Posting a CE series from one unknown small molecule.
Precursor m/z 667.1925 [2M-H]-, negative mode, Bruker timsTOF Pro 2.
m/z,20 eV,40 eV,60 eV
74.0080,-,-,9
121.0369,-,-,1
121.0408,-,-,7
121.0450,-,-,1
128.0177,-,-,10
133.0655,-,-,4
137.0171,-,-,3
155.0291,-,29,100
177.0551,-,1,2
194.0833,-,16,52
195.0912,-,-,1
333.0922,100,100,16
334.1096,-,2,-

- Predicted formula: C16H18N2O4S
- Deduced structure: COc1ccc(C(CC(=O)O)NC(=O)CCc2nccs2)cc1
